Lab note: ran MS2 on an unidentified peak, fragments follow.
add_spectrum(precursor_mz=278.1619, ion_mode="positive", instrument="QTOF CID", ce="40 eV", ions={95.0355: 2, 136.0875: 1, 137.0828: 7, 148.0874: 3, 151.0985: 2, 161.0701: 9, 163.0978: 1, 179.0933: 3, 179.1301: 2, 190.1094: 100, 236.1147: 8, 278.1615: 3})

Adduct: [M+H]+
Formula: C13H19N5O2
Smiles: CCCc1cc(N(CCC)CC(=O)O)n2ncnc2n1
